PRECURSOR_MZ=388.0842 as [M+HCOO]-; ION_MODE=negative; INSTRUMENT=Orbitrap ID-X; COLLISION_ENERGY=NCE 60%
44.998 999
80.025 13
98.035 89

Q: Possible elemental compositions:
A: C7H18F4N5O2PS (+1.5 ppm), C13H17F4NO3S (-1.5 ppm), C15H19Cl2N3O2 (+1.6 ppm); 42 CHNOPSFCl formulas within 5 ppm
Q: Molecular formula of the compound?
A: C15H19Cl2N3O2
Q: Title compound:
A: 1-[(2,3-dichlorophenyl)methyl]-3-[1-(2-oxopyrrolidin-1-yl)propan-2-yl]urea
Q: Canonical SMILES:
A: CC(CN1CCCC1=O)NC(=O)NCc1cccc(Cl)c1Cl
